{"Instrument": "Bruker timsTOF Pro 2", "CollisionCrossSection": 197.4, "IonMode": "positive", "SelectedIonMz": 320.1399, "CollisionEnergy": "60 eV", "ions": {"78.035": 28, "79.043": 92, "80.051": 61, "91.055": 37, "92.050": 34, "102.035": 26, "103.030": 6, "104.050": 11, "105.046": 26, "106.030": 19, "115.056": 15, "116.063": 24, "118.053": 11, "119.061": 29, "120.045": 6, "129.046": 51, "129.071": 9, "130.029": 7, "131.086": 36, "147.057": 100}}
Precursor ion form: [M+H]+. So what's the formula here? C19H17N3O2. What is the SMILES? O=C(NCc1ccc2c(c1)CCC2)c1cc(-c2cccnc2)on1.
